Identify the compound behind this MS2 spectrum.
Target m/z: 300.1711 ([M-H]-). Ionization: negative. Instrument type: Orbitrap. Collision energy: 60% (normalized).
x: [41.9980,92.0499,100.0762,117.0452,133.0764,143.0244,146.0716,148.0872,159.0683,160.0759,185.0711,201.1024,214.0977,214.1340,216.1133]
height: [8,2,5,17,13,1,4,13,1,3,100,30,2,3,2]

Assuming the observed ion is [M-H]-, M is 300.1711 + 1.0073 = 301.1784 Da.
8 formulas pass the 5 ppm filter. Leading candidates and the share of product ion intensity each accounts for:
C12H24ClN7 +0.7 ppm, 80%
C17H23N3O2 -2.2 ppm, 100%
C10H20FN9O +3.0 ppm, 99%
Top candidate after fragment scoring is C17H23N3O2 at -2.2 ppm with RDBE 8.
Fragment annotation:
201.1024 C12H13N2O-, loss of C5H9NO
185.0711 C11H9N2O-, loss of C6H13NO
160.0759 C10H10NO-, loss of C7H12N2O
148.0872 C8H10N3-, loss of C9H12O2
146.0716 C8H8N3-, loss of C9H14O2
133.0764 C8H9N2-, loss of C9H13NO2
100.0762 C5H10NO-, loss of C12H12N2O
41.9980 CNO-, loss of C16H22N2O; cyanate
Annotated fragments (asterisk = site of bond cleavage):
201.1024 *N=C(C)c1cccc(NC(=O)C2CC2)c1
185.0711 *N=C(*)c1cccc(NC(=O)C2CC2)c1
160.0759 *c1cccc(NC(=O)C2CC2)c1
148.0872 *NN=C(C)c1cccc(N*)c1
Hence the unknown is CCCCC(=O)NN=C(C)c1cccc(NC(=O)C2CC2)c1, corresponding to C17H23N3O2.
